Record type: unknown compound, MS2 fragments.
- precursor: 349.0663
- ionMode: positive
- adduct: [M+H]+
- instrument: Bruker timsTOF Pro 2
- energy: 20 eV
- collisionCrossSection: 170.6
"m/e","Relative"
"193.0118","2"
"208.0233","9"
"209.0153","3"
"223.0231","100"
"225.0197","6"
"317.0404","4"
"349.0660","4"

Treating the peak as [M+H]+ leaves a neutral of 349.0663 - 1.0073 = 348.0590 Da.
Candidate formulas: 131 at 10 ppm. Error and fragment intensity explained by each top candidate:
C15H12N2O8 -1.0 ppm, 100%
C10H9N10O3P -1.9 ppm, 100%
C14H7F3N6O2 +2.2 ppm, 100%
C16H13FN2O4S +2.9 ppm, 100%
Fragments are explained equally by C16H13FN2O4S and C15H12N2O8; identified formula C16H13FN2O4S (+2.9 ppm, RDBE 11).
Major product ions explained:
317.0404 C15H10FN2O3S+, loss of methanol (CH4O)
223.0231 C11H8FO2S+, loss of C5H6N2O2
208.0233 C10H7FNOS+, loss of C6H7NO3
Correct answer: COC(=O)c1sc2cccc(F)c2c1CNC(=O)Cc1ccon1 with formula C16H13FN2O4S
